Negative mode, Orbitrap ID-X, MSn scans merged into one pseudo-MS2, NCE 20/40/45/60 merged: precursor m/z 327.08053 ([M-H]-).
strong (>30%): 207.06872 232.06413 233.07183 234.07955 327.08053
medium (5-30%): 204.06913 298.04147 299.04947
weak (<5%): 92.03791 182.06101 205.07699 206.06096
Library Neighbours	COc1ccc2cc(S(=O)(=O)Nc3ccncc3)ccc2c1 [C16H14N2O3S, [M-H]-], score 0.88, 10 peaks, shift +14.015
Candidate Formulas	C17H16N2O3S (-1.1 ppm), C11H17N6O2PS (+2.1 ppm), C11H22Cl2N4OS (-4.1 ppm), C10H18F5O4P (+4.6 ppm); 41 CHNOPSFCl formulas within 5 ppm
Formula	C17H16N2O3S
Smiles	CCOc1ccc2cc(S(=O)(=O)Nc3ccncc3)ccc2c1
